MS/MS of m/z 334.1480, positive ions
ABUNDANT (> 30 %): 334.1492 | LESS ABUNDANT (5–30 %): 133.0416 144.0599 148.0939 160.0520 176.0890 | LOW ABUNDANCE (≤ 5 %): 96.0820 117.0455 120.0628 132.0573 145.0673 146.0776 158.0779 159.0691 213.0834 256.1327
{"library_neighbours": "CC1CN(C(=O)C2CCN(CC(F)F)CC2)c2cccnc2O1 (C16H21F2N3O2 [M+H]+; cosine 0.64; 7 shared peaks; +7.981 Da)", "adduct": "[M+H]+", "formula": "C16H17F2N5O", "fragments": "256.1327 C14H16N4O+, 148.0939 C7H12F2N+, 133.0416 C7H5N2O+", "smiles": "FC(F)CN1CCC(c2nc(-c3ccn4cncc4c3)no2)CC1", "instrument": "Bruker timsTOF Pro 2", "collision_energy": "20/40/60 eV combined", "ccs": "188.7"}
